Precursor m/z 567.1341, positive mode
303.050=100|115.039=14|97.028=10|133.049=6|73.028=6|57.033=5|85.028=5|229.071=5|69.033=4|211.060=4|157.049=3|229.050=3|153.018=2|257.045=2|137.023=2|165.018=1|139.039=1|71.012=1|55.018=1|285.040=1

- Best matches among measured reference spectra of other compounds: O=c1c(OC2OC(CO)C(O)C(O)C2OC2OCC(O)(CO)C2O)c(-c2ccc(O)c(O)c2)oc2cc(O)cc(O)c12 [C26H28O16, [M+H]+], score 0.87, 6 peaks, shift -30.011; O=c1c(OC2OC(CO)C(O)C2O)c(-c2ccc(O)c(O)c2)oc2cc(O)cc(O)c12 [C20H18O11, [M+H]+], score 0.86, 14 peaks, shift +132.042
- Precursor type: [M+H]+
- Formula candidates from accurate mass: C25H26O15 (-0.6 ppm), C20H30Cl2F6O7 (-0.8 ppm), C20H29ClFN6O6PS (-2.0 ppm), C32H19N6O3P (+2.1 ppm), C28H19FN8O3S (-2.9 ppm); 415 CHNOPSFCl formulas within 5 ppm
- Give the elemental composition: C25H26O15
- Top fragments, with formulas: 303.050 C15H11O7+, 229.071 C10H13O6+, 133.049 C5H9O4+, 115.039 C5H7O3+, 97.028 C5H5O2+, 85.028 C4H5O2+, 73.028 C3H5O2+, 57.033 C3H5O+
- Informative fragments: 153.018 = flavonoid A-ring RDA ion (1,3A+)
- Biosynthetic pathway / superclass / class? Shikimates and Phenylpropanoids; Flavonoids
- Translate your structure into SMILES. O=c1c(OC2OC(CO)C(O)C2OC2OCC(O)C(O)C2O)c(-c2ccc(O)c(O)c2)oc2cc(O)cc(O)c12
- What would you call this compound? Quercetin 3-xylosyl-(1->2)-alpha-L-arabinofuranoside
- MS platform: Orbitrap ID-X
- CE: merged NCE 15/20/60
